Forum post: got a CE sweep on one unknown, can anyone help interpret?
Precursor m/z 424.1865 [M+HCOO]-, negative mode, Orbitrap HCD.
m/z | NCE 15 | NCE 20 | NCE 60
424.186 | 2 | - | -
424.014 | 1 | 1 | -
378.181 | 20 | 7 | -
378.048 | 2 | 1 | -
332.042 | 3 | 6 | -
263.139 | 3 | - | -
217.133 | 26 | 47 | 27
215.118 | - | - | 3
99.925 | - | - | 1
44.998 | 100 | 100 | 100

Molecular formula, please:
C22H25N3O3
Enter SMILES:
O=C(NCc1ccccc1)C1CCN(C(=O)NC2COc3ccccc32)CC1
Exam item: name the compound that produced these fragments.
N4-benzyl-N1-(2,3-dihydro-1-benzofuran-3-yl)piperidine-1,4-dicarboxamide
